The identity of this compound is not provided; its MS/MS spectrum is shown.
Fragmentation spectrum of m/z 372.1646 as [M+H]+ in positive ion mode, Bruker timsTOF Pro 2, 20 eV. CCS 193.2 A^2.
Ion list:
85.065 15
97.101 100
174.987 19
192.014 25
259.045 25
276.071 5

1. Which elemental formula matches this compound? C18H26FNO4S
2. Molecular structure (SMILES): c1(F)cc(S(=O)(=O)NC2CCCC2(C)C)ccc1OC1CCOCC1
